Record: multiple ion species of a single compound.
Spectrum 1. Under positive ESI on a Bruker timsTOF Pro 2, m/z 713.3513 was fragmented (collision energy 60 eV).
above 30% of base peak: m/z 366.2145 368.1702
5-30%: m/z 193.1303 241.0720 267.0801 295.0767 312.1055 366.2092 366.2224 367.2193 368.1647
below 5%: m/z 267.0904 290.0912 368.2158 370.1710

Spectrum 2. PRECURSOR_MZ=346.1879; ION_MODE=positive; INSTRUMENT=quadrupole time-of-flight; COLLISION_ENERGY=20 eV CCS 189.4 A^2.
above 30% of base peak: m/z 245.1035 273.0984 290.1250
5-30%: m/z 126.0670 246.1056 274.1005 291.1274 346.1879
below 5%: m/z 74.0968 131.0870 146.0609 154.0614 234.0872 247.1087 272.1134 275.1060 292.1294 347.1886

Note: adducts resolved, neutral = 345.1810 from 713.3513 as [2M+Na]+, 345.1806 from 346.1879 as [M+H]+.
- Formula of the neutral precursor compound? C17H23N5O3
- Determine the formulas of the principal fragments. from the [M+H]+ precursor, 290.1250 C13H16N5O3+; 273.0984 C13H13N4O3+; 245.1035 C12H13N4O2+; 154.0614 C6H8N3O2+; 126.0670 C5H8N3O+
- SMILES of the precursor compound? N1(c2ccccc2)N=C(C(=O)NCC(=O)NC(C)(C)C)NC(C)C1=O
- Compound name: N-tert-butyl-2-[(5-methyl-6-oxo-1-phenyl-1,4,5,6-tetrahydro-1,2,4-triazin-3-yl)formamido]acetamide
